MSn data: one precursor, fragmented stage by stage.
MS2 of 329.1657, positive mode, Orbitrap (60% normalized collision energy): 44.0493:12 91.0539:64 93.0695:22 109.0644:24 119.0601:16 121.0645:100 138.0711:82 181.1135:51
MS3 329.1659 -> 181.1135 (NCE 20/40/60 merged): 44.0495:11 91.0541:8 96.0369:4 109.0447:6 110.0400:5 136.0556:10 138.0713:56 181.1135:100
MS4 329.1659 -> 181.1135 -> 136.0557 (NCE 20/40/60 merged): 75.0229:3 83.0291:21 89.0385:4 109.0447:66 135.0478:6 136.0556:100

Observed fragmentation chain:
C19H22FN2O2+ -(C9H8O2)-> C10H14FN2+ -(C2H7N)-> C8H7FN+
Give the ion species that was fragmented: [M+H]+. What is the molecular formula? C19H21FN2O2. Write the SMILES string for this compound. COc1ccccc1CC(=O)N1CCN(c2ccc(F)cc2)CC1.
